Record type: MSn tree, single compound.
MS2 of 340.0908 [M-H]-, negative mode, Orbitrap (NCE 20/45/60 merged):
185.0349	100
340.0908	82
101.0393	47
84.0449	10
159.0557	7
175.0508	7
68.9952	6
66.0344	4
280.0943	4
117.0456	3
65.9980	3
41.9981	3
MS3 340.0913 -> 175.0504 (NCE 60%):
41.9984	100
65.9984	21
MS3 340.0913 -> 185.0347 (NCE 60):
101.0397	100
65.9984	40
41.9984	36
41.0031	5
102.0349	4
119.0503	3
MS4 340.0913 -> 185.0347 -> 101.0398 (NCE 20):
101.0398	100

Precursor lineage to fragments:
C15H13F3N3O3- -(C5H8F3NO)-> C10H5N2O2-
formula: C15H14F3N3O3
smiles: O=C(Cc1n[nH]c(=O)c2ccccc12)N1CCOC(C(F)(F)F)C1
